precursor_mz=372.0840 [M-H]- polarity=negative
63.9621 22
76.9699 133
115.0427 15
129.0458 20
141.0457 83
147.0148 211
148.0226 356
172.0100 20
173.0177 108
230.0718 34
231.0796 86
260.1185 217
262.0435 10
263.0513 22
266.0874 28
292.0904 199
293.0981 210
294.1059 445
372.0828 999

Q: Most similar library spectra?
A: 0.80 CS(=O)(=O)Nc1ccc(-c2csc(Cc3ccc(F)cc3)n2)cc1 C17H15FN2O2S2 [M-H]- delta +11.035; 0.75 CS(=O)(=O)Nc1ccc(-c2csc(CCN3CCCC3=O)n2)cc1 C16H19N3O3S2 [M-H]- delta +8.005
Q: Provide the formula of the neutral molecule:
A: C18H19N3O2S2
Q: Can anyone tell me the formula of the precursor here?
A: C18H18N3O2S2-
Q: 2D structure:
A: CCCc1cc(-c2nc(-c3ccc(NS(C)(=O)=O)cc3)cs2)ccn1
Q: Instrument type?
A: Orbitrap ID-X, MSn scans merged into one pseudo-MS2
Q: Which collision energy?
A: merged NCE 20/40/45/60
